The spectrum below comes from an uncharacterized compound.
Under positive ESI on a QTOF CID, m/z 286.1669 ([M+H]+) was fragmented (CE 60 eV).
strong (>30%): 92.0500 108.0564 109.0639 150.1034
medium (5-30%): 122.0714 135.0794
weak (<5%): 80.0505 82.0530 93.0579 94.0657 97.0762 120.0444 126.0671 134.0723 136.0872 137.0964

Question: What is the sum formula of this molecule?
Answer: C15H19N5O
Question: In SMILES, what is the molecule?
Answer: C1CCCn2c1nnc2CCNC(=O)c1cncc(C)c1
Question: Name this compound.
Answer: 5-methyl-N-(2-{5H,6H,7H,8H-[1,2,4]triazolo[4,3-a]pyridin-3-yl}ethyl)pyridine-3-carboxamide
